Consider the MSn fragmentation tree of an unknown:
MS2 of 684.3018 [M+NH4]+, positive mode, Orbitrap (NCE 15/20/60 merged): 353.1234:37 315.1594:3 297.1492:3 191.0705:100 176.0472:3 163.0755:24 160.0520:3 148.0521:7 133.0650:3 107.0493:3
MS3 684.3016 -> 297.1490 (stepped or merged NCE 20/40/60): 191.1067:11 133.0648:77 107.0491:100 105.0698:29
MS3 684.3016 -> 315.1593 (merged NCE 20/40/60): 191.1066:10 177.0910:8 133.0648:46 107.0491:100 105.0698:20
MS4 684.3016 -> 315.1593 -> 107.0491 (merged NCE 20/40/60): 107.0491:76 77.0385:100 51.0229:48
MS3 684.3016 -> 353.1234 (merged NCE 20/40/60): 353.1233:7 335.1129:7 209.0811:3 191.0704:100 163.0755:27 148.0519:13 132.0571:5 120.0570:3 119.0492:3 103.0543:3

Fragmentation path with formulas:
C36H46NO12+ -(C17H25NO9)-> C19H21O3+
C36H46NO12+ -(C17H23NO8)-> C19H23O4+ -(C12H16O3)-> C7H7O+
C36H46NO12+ -(C19H25NO4)-> C17H21O8+
1. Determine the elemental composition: C36H42O12
2. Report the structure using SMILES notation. COc1ccc(C=CC(=O)OCC2OC(OC(CCc3ccc(O)cc3)CC(=O)CCc3ccc(O)cc3)C(O)C(O)C2O)cc1OC
